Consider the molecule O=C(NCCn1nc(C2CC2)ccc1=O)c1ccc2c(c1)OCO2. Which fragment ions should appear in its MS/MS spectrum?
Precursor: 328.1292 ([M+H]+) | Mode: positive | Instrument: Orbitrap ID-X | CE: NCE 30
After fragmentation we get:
Mass,I(rel),assignment
149.0232,100,C8H5O3+
163.0865,14,C9H11N2O+
175.0366,3,
192.0655,51,C10H10NO3+
328.1278,3,C17H18N3O4+
